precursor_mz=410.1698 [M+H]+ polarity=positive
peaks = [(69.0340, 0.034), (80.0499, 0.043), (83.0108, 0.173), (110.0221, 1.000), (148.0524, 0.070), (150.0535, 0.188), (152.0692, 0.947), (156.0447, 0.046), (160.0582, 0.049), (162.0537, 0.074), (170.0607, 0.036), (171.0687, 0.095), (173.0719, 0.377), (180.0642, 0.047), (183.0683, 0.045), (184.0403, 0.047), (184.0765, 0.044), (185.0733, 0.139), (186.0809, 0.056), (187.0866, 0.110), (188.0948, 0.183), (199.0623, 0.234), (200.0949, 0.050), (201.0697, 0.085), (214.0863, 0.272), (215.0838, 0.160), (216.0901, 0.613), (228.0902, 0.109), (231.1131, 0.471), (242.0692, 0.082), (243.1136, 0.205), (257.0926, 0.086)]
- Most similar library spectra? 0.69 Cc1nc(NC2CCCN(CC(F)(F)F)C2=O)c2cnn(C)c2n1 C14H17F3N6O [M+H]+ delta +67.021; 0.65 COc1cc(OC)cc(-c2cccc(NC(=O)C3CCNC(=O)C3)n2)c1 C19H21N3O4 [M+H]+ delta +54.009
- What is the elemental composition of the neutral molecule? C20H22F3N3O3
- Identify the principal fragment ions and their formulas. 231.1131 C13H15N2O2+, 214.0863 C13H12NO2+, 199.0623 C12H9NO2+, 188.0948 C11H12N2O+, 152.0692 C6H9F3N+, 150.0535 C6H7F3N+, 110.0221 C3H3F3N+, 83.0108 C2H2F3+
- Interpret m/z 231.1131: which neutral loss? C7H8F3NO
- Connectivity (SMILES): COc1cc(OC)cc(-c2cccc(NC(=O)C3CCN(CC(F)(F)F)C3)n2)c1
- Which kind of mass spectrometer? Bruker timsTOF Pro 2
- Collision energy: 60 eV
- CCS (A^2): 196.1
